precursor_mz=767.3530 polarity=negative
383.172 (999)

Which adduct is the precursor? [2M-H]-. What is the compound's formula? C20H24N4O4. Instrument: Bruker timsTOF Pro 2. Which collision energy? 20 eV. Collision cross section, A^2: 236.8.
